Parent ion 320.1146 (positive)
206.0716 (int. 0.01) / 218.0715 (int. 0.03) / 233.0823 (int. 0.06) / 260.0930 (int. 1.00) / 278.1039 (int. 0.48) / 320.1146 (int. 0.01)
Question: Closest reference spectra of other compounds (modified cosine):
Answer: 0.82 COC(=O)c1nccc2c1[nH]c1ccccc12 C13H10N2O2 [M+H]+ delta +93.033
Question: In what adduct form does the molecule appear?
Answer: [M+H]+
Question: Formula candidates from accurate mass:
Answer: C17H13N5O2 (+1.2 ppm), C10H23Cl2N3O4 (+2.4 ppm), C11H23F2NO3S2 (-4.4 ppm); 27 CHNOPSFCl formulas within 5 ppm
Question: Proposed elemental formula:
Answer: C17H13N5O2
Question: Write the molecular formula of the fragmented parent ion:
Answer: C17H14N5O2+
Question: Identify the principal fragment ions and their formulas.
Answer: 278.1039 C15H12N5O+, 260.0930 C15H10N5+
Question: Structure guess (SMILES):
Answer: COC(=O)c1cc2c([nH]c3ccccc32)c(-c2ccnc(N)n2)n1
Question: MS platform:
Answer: Orbitrap ID-X
Question: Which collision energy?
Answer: NCE 45%
